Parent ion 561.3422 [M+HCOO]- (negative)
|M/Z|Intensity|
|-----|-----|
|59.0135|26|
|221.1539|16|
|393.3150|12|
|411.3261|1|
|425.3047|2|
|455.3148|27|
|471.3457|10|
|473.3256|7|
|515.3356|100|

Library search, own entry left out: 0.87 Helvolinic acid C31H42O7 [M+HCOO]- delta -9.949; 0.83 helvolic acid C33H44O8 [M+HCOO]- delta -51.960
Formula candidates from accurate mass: C31H48O6 (-2.1 ppm), C27H44F4N4O (-2.2 ppm), C27H45ClN8 (-3.0 ppm), C19H48N8O6S (+4.3 ppm); 52 CHNOPSFCl formulas within 5 ppm
Formula: C31H48O6
Can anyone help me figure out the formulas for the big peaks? 515.3356 C31H47O6-, 455.3148 C29H43O4-, 393.3150 C28H41O-, 221.1539 C14H21O2-, 59.0135 C2H3O2-
Identify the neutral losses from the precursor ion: CH2O2 (formic acid from the adduct) to 515.3356
Class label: Lipids and lipid-like molecules > Steroids and steroid derivatives > Steroid esters
What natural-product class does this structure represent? Terpenoids > Triterpenoids
What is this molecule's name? fusidic acid
Enter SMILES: CC(=O)OC1CC2(C)C(CC(O)C3C4(C)CCC(O)C(C)C4CCC32C)C1=C(CCC=C(C)C)C(=O)O
Which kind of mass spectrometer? Orbitrap ID-X
CE: NCE 20
